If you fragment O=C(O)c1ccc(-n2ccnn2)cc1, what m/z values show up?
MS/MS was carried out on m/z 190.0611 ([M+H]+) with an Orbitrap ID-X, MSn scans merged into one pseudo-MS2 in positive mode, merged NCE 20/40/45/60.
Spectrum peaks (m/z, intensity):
65.0384:27 / 78.0461:12 / 89.0384:11 / 90.0463:7 / 91.0540:39
95.0490:8 / 117.0572:24 / 190.0611:100
